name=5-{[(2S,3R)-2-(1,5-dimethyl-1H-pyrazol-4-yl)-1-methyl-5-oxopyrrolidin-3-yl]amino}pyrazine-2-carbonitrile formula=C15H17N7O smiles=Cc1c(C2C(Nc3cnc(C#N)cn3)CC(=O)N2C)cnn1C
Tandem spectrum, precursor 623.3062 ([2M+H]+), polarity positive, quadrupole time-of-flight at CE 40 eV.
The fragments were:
Abundant (> 30 %): 97.076 216.089 281.115 312.157
Less abundant (5–30 %): 192.113 253.120
Collision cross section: 281.8
